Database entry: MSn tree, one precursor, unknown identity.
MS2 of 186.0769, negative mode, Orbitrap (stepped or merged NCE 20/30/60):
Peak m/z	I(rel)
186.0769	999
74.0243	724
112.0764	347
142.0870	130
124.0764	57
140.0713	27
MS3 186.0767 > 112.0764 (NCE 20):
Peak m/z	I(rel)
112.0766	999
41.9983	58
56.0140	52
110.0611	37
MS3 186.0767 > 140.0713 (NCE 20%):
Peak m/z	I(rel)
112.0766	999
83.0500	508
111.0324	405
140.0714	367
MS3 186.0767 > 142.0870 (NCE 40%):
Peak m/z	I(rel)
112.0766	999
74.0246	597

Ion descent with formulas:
C8H12NO4- -(C2H2O3)-> C6H10NO-
C8H12NO4- -(CH2O2)-> C7H10NO2-
C8H12NO4- -(CO2)-> C7H12NO2-
Precursor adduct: [M-H]-. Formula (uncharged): C8H13NO4. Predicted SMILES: O=C(O)CNC(=O)C1CCOCC1.
